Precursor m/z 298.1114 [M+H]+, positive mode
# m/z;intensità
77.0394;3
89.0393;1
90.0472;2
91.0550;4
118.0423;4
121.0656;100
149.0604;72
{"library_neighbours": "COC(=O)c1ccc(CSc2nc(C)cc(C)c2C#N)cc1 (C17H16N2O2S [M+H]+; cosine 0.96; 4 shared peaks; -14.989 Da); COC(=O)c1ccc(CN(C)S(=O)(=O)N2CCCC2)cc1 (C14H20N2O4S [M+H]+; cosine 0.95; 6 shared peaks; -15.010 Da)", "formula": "C14H19NO4S", "fragments": "149.0604 C9H9O2+, 121.0656 C8H9O+, 118.0423 C8H6O+, 91.0550 C7H7+", "diagnostic_ions": "91.0550 = benzyl/tropylium; 77.0394 = phenyl", "smiles": "COC(=O)c1ccc(CN(C)C2CCS(=O)(=O)C2)cc1", "instrument": "Bruker timsTOF Pro 2", "collision_energy": "40 eV", "ccs": "170.8"}
